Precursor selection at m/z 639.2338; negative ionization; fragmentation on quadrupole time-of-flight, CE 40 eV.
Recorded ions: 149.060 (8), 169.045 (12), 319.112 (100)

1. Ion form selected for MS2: [2M-H]-
2. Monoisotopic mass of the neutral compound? 320.1195
3. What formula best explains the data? C16H20N2O3S
4. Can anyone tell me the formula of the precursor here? C32H39N4O6S2-
5. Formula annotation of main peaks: 319.112 C16H19N2O3S-, 169.045 C7H9N2OS-, 149.060 C9H9O2-
6. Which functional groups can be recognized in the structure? amide; phenol; alcohol; benzene ring; thiazole
7. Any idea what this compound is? N-[(2S)-1-hydroxy-3-(4-hydroxyphenyl)propan-2-yl]-2-(propan-2-yl)-1,3-thiazole-4-carboxamide
8. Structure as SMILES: CC(C)c1nc(C(=O)NC(CO)Cc2ccc(O)cc2)cs1
